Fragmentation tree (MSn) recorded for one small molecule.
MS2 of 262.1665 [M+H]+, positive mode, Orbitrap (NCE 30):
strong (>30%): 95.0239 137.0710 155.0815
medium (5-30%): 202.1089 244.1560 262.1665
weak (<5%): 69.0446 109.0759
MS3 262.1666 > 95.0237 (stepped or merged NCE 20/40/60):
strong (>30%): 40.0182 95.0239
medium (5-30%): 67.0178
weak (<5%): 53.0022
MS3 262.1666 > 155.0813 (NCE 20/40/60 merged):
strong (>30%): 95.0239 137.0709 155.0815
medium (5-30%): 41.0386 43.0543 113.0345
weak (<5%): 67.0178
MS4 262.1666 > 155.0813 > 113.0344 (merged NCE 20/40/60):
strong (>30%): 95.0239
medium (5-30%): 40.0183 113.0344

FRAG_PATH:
C13H20N5O+ -(C9H17N3)-> C4H3N2O+
{"formula": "C13H19N5O", "smiles": "CCc1nn(C)cc1NC(=O)c1ccn(C(C)C)n1"}
